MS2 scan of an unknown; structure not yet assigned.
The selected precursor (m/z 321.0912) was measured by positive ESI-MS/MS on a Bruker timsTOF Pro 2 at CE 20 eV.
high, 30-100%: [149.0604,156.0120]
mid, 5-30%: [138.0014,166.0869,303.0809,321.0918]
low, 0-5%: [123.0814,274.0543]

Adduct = [M+H]+
Formula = C15H16N2O4S
Smiles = COc1cc(C(=O)NCCc2nc(C(=O)O)cs2)ccc1C
